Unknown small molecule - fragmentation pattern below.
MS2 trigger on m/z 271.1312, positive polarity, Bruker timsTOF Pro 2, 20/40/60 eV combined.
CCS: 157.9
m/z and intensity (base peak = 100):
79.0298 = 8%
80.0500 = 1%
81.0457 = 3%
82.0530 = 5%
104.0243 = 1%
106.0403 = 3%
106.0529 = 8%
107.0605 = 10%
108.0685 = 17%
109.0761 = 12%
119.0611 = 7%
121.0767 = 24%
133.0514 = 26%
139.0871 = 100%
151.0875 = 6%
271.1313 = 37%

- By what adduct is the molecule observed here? [M+H]+
- Provide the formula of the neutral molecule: C13H14N6O
- Substructure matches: aniline nitrogen; nitrile; imidazole
- Structural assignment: N#Cc1nccnc1NCC1CCOC1c1ncc[nH]1
- Name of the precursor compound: 3-({[(2R,3S)-2-(1H-imidazol-2-yl)oxolan-3-yl]methyl}amino)pyrazine-2-carbonitrile
